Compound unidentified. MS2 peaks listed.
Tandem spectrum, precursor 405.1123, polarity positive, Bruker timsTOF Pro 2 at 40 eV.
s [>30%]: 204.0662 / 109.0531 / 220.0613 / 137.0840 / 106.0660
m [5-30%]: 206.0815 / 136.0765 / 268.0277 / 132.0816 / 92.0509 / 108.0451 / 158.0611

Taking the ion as [M+H]+, the neutral mass is 405.1123 - 1.0073 = 404.1050 Da.
Mass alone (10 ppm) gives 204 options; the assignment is C19H20N2O6S, error +2.0 ppm, RDBE 11.
Working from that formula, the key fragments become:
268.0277 C11H10NO5S+, loss of C8H11NO
206.0815 C11H12NO3+, loss of C8H9NO3S
204.0662 C11H10NO3+, loss of C8H11NO3S
137.0840 C8H11NO+, loss of C11H10NO5S
136.0765 C8H10NO+, loss of C11H11NO5S
132.0816 C9H10N+, loss of C10H11NO6S
109.0531 C6H7NO+, loss of C13H14NO5S
106.0660 C7H8N+, loss of C12H13NO6S
92.0509 C6H6N+, loss of C13H15NO6S
Annotated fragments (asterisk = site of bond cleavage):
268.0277 *S(=O)(=O)c1ccc(N2CC(C(=O)O)CC2=O)cc1
206.0815 *c1ccc(N2CC(C(=O)O)CC2=O)cc1
204.0662 *c1ccc(N2CC(C(=O)O)CC2=O)cc1
137.0840 *Nc1cccc(OCC)c1
Best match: 1-{4-[(3-ethoxyphenyl)sulfamoyl]phenyl}-5-oxopyrrolidine-3-carboxylic acid (C19H20N2O6S), SMILES CCOc1cccc(NS(=O)(=O)c2ccc(N3CC(C(=O)O)CC3=O)cc2)c1
